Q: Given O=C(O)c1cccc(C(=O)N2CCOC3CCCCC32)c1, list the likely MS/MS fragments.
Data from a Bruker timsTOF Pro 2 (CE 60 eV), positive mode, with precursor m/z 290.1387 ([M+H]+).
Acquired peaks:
# major, >30%
65.039, 121.029, 149.024
# moderate, 5-30%
75.023, 79.055, 93.034, 95.049, 115.055, 148.039, 151.040
# minor, <5%
77.039, 102.034, 103.018, 108.021, 145.047
